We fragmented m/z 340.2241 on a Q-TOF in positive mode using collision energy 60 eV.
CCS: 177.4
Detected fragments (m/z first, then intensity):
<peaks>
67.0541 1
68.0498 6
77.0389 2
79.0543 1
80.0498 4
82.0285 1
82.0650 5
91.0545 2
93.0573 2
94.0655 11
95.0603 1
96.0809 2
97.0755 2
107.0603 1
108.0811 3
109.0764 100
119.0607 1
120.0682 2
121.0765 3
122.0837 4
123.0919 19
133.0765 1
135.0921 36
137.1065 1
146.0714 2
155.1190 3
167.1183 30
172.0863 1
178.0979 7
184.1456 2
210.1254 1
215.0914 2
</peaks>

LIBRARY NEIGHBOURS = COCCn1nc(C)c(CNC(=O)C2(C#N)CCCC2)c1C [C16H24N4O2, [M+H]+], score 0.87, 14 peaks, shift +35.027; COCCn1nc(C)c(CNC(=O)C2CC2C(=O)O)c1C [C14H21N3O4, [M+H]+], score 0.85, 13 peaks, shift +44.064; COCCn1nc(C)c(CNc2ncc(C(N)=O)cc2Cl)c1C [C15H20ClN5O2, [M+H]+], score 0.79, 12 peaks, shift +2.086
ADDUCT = [M+H]+
NEUTRAL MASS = 339.2158
FORMULA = C17H29N3O4
GROUPS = amide, alcohol, methoxy, pyrazole
SMILES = COCCn1nc(C)c(CNC(=O)C(C)(O)C2CCOCC2)c1C
